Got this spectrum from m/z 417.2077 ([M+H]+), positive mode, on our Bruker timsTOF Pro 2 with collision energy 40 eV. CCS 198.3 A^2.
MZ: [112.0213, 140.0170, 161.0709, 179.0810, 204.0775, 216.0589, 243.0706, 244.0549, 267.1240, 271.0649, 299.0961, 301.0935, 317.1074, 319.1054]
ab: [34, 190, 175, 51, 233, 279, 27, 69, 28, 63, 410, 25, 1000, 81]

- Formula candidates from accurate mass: C28H24N4 (+0.8 ppm), C19H39Cl2O3P (-2.3 ppm), C20H28N6O2S (+2.4 ppm), C18H31F3O7 (-4.2 ppm), C18H34F2O6S (-9.6 ppm); 116 CHNOPSFCl formulas within 10 ppm
- Composition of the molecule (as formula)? C20H28N6O2S
- Best-matching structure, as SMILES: CCc1ncc(C(=O)NCC2CCn3ncc(C(=O)N4CCN(C)CC4)c3C2)s1
